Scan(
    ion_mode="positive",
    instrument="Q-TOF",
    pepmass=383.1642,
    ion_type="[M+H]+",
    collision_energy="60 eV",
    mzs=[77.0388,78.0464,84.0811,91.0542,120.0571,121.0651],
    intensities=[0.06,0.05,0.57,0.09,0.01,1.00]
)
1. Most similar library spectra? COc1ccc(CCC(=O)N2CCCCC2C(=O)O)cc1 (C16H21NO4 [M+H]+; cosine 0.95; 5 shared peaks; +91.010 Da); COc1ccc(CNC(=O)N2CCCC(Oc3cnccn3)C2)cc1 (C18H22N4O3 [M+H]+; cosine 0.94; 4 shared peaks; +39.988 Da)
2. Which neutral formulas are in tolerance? C10H26Cl2F2N8O (-1.4 ppm), C18H26N2O5S (+1.8 ppm), C12H24F5N4O2P (+3.2 ppm), C16H29ClFN2O3P (-5.0 ppm); 103 CHNOPSFCl formulas within 10 ppm
3. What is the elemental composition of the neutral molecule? C18H26N2O5S
4. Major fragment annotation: 121.0651 C8H9O+, 91.0542 C7H7+, 84.0811 C5H10N+, 78.0464 C6H6+, 77.0388 C6H5+
5. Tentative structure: C1CCC(S(=O)(=O)N2CCOCC2)CN1C(=O)Cc1ccc(OC)cc1
6. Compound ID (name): 2-(4-methoxyphenyl)-1-[3-(morpholine-4-sulfonyl)piperidin-1-yl]ethan-1-one
